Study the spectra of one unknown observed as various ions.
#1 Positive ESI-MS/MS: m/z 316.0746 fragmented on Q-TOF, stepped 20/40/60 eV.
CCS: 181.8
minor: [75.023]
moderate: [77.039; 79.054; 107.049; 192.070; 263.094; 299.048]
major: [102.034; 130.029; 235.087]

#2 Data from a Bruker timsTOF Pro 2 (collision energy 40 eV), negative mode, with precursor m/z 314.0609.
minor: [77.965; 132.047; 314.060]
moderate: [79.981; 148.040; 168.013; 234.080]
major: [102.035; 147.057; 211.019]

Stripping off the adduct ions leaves 315.0673 from 316.0746 as [M+H]+, 315.0682 from 314.0609 as [M-H]-.
MolecularFormula: C15H13N3O3S. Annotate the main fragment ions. from the [M-H]- precursor, 234.080 C15H10N2O-, 211.019 C8H7N2O3S-, 168.013 C7H6NO2S-, 147.057 C8H7N2O-, 102.035 C7H4N-. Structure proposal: Cc1ccc(NC(=O)c2cccc(C#N)c2)cc1S(N)(=O)=O. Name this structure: 3-cyano-N-(4-methyl-3-sulfamoylphenyl)benzamide.
